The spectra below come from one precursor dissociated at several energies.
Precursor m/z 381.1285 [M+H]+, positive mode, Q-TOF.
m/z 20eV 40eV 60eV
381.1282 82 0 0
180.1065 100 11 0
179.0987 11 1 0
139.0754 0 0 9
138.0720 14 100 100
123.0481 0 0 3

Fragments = 179.0987 C10H12FN2+; 138.0720 C8H9FN+
Formula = C18H21FN2O4S
Name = 1-(2,5-dimethoxybenzenesulfonyl)-4-(4-fluorophenyl)piperazine
Smiles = COc1ccc(OC)c(S(=O)(=O)N2CCN(c3ccc(F)cc3)CC2)c1
